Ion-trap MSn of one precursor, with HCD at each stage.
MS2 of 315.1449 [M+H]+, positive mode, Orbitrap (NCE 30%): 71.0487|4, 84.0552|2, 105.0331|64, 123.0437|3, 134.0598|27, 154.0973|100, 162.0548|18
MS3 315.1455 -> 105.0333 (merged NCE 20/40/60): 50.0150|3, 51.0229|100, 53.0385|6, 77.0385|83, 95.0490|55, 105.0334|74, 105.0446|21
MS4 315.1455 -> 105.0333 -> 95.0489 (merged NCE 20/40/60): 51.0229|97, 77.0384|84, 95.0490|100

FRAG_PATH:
C16H19N4O3+ -(C9H14N4O2)-> C7H5O+
Formula	C16H18N4O3
Smiles	O=C(CNC(=O)c1ccccc1)Nc1cnn(C2CCOC2)c1
